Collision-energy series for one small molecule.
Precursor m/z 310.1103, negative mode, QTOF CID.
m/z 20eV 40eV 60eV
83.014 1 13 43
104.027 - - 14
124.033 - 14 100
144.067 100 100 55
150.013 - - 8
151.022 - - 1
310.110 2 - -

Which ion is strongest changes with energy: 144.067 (C6H10NO3-) at the low end, 124.033 (C7H5FO-) at the high end.
{"adduct": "[M-H]-", "formula": "C15H18FNO5", "smiles": "COc1ccc(F)cc1CC(=O)N1CCOCC1CC(=O)O"}
